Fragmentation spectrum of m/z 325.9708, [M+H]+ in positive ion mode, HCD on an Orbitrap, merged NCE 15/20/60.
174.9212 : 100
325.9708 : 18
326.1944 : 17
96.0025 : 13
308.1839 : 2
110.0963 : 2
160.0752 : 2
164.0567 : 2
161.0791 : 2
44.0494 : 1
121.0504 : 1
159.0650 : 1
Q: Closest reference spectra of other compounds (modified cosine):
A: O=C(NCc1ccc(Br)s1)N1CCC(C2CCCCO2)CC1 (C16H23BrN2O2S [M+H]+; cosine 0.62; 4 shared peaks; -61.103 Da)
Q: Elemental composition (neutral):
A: C10H8BrN5OS
Q: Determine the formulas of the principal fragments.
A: 174.9212 C5H4BrS+; 96.0025 C5H4S+
Q: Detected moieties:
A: thiophene, imidazole, pyrimidine, aryl bromide
Q: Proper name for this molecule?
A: Lomeguatrib
Q: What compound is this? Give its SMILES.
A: Nc1nc(OCc2cc(Br)cs2)c2[nH]cnc2n1
